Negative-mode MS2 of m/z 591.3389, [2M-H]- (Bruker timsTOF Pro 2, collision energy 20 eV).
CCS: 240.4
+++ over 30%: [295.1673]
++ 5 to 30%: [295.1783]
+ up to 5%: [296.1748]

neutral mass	296.1736
formula	C15H24N2O4
precursor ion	C30H47N4O8-
fragments	295.1673 C15H23N2O4-
